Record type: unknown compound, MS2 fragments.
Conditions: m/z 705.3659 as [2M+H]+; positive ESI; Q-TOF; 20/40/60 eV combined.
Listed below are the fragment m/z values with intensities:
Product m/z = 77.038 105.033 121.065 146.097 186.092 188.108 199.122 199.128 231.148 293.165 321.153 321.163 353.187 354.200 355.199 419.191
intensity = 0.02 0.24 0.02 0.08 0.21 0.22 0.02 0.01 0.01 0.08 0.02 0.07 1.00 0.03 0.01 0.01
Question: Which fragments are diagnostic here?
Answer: 105.033 = benzoyl
Question: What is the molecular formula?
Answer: C21H24N2O3
Question: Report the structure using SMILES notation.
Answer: COC(C(=O)NC1CCN(C(=O)c2ccccc2)CC1)c1ccccc1
Question: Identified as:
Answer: N-(1-benzoylpiperidin-4-yl)-2-methoxy-2-phenylacetamide
